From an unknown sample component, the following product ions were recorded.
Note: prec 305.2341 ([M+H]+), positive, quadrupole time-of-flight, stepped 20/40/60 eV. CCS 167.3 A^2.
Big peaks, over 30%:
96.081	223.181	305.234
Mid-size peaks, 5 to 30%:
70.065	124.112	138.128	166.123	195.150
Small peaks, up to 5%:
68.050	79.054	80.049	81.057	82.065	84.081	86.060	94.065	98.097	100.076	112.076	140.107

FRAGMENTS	223.181 C13H23N2O+, 124.112 C8H14N+, 96.081 C6H10N+
FORMULA	C17H28N4O
SMILES	Cc1nccn1CCCN1CCCC(N2CCCCC2=O)C1
